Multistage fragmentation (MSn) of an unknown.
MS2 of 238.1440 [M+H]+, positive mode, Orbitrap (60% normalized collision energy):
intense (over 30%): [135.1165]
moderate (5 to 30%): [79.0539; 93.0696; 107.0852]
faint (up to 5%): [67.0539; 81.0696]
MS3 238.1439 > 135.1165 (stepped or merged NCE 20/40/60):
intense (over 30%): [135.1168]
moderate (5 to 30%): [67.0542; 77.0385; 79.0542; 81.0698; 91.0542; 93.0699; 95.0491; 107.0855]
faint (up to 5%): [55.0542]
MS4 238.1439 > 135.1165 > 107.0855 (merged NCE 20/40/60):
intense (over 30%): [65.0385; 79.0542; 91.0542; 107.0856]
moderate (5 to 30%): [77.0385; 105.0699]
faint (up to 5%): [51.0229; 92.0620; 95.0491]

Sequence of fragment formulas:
C13H20NO3+ -(C3H5NO3)-> C10H15+ -(C2H4)-> C8H11+
1. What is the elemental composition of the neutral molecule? C13H19NO3
2. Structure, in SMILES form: O=C(O)CNC(=O)C12CC3CC(CC(C3)C1)C2
